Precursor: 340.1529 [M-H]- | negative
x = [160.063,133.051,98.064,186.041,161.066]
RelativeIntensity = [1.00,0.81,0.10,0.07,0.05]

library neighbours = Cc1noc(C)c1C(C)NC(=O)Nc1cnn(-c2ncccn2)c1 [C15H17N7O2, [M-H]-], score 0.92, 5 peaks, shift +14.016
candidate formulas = C16H19N7O2 (+0.5 ppm), C10H25Cl2N9 (-2.4 ppm), C12H27N3O6S (-5.5 ppm), C10H21F2N7O4 (-6.2 ppm), C17H28NO2PS (+6.9 ppm); 41 CHNOPSFCl formulas within 10 ppm
formula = C16H19N7O2
smiles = C(NC(=O)Nc1cnn(-c2ncccn2)c1)c1c(CC)noc1CC
instrument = Bruker timsTOF Pro 2
collision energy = 40 eV
ccs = 190.1
